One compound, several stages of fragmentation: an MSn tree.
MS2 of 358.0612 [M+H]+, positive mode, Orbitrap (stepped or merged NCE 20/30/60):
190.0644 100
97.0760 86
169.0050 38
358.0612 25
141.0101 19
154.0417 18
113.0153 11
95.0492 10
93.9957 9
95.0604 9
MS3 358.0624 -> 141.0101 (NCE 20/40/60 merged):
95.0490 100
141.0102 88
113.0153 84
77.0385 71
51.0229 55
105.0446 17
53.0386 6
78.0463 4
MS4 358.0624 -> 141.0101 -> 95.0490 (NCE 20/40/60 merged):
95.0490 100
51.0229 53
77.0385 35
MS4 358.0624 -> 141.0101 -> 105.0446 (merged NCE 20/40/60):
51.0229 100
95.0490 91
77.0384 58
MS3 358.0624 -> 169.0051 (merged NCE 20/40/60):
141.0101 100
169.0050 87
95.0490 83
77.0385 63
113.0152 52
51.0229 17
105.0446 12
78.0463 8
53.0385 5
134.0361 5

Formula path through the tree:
C14H17ClN3O4S+ -(C7H11N3O3S)-> C7H6ClO+
C14H17ClN3O4S+ -(C6H11N3O2S)-> C8H6ClO2+
1. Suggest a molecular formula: C14H16ClN3O4S
2. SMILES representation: c1cccc(C(C(=O)O)N(C)S(=O)(=O)c2c(C)cnn2C)c1Cl
